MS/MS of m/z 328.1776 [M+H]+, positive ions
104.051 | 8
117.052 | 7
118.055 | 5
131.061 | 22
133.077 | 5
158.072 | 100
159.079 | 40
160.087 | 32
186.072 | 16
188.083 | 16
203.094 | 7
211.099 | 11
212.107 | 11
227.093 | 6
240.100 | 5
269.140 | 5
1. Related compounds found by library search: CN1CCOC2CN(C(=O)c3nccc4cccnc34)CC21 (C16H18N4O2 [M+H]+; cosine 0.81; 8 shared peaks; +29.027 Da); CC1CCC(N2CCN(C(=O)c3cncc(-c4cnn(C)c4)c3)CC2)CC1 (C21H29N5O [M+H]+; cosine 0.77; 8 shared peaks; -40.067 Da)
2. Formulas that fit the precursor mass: C14H30FNO2S2 (+0.4 ppm), C17H21N5O2 (+2.4 ppm), C16H26ClN3O2 (-3.2 ppm), C11H26ClN5O4 (+9.1 ppm), C15H20F3N5 (+9.9 ppm); 31 CHNOPSFCl formulas within 10 ppm
3. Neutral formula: C17H21N5O2
4. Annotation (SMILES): CNC(=O)C1(NC(=O)c2cncc(-c3cnn(C)c3)c2)CCCC1
5. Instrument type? Bruker timsTOF Pro 2
6. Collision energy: 60 eV
7. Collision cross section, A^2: 188.6
